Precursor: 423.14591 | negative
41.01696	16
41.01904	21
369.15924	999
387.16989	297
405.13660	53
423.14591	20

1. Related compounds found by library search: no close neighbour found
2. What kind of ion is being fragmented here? [M+Cl]-
3. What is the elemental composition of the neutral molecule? C17H24BF3N2O4
4. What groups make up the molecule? amide; benzene ring; trifluoromethyl
5. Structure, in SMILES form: CC(C)CC(NC(=O)C(C)(C)NC(=O)c1ccccc1C(F)(F)F)B(O)O
6. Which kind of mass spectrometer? Orbitrap ID-X
7. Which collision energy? NCE 20%
